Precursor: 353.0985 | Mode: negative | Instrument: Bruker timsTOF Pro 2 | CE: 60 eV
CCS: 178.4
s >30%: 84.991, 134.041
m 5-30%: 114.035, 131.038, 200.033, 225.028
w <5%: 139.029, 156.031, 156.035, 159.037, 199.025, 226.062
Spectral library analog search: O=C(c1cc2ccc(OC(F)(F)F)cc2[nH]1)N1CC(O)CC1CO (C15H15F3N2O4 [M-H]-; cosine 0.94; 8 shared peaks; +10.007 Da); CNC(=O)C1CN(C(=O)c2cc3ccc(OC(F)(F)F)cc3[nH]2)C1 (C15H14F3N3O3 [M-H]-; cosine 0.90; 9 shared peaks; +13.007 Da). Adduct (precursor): [M-H]-. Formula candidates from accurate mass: C16H16F6O2 (+0.9 ppm), C14H13F3N6O2 (+1.6 ppm), C13H17F3N2O6 (+5.4 ppm); 112 CHNOPSFCl formulas within 10 ppm. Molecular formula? C14H13F3N6O2. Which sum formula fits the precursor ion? C14H12F3N6O2-. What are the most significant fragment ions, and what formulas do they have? 225.028 C10H4F3N2O-; 200.033 C9H5F3NO-; 114.035 C8H4N-; 84.991 CF3O-. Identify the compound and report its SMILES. CC(NC(=O)c1cc2ccc(OC(F)(F)F)cc2[nH]1)c1nnnn1C.
